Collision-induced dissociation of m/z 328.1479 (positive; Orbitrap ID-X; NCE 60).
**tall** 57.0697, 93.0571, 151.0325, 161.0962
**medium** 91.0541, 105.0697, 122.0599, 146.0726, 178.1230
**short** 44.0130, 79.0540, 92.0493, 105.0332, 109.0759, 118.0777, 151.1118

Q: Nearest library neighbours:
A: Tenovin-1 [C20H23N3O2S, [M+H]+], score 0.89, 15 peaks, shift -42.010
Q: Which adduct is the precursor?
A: [M+H]+
Q: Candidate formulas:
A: C18H21N3OS (+0.3 ppm), C13H16F3N7 (-4.0 ppm), C9H22ClN7O4 (-4.8 ppm); 20 CHNOPSFCl formulas within 5 ppm
Q: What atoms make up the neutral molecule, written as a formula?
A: C18H21N3OS
Q: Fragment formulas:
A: 161.0962 C11H13O+, 151.0325 C7H7N2S+, 146.0726 C10H10O+, 93.0571 C6H7N+, 57.0697 C4H9+
Q: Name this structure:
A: Tenovin-3
Q: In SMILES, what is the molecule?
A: C(=O)(NC(=S)Nc1ccc(N)cc1)c1ccc(C(C)(C)C)cc1
